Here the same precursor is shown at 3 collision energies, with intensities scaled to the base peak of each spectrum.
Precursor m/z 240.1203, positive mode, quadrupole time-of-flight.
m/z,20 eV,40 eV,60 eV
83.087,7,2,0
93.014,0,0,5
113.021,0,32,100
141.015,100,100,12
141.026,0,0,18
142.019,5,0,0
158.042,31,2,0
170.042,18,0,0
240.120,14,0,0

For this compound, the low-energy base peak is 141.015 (C7H3F2O+) and the high-energy base peak is 113.021 (C6H3F2+).
ADDUCT	[M+H-H2O]+
FORMULA	C13H17F2NO2
SMILES	CC(C)C(C)(O)CNC(=O)c1ccc(F)c(F)c1
